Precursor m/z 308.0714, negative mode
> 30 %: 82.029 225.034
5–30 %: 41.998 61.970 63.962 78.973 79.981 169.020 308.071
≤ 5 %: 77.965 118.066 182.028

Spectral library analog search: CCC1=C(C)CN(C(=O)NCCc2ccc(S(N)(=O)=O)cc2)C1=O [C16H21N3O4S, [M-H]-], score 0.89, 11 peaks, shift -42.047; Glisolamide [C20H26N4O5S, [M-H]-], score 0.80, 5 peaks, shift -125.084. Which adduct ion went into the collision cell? [M-H]-. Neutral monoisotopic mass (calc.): 309.0783. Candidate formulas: C13H15N3O4S (+1.1 ppm), C10H16FN3O5S (-2.6 ppm), C10H19ClF3NO2S (+3.1 ppm); 30 CHNOPSFCl formulas within 5 ppm. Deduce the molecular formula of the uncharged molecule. C13H15N3O4S. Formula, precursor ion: C13H14N3O4S-. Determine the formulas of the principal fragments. 225.034 C9H9N2O3S-, 82.029 C4H4NO-, 41.998 CNO-. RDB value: 8. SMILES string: Cc1cc(C(=O)NCCc2ccc(S(N)(=O)=O)cc2)no1. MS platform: Orbitrap ID-X, MSn scans merged into one pseudo-MS2. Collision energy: merged NCE 20/30/40/60.
